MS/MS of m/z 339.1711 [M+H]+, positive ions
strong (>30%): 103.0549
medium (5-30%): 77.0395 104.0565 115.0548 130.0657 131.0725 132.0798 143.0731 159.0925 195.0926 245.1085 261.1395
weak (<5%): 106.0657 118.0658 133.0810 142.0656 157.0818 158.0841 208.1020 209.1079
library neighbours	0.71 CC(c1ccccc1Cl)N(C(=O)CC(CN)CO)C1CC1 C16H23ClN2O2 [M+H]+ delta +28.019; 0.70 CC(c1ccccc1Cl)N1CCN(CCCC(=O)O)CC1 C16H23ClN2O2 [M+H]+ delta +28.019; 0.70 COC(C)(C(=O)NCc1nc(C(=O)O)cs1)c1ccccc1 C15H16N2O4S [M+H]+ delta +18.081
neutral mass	338.1630
formula	C20H22N2O3
fragments	131.0725 C9H9N+; 103.0549 C8H7+; 77.0395 C6H5+
diagnostic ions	77.0395 = phenyl
groups	amide; lactam; methoxy; benzene ring
smiles	COC(C)(C(=O)Nc1ccc2c(c1)CCCC(=O)N2)c1ccccc1
name	2-methoxy-N-(2-oxo-2,3,4,5-tetrahydro-1H-1-benzazepin-7-yl)-2-phenylpropanamide
instrument	Bruker timsTOF Pro 2
collision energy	60 eV
ccs	196.4
